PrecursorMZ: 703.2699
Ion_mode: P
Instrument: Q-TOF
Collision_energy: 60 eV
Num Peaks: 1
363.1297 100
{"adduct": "[2M+Na]+", "formula": "C17H19F3N2O2"}
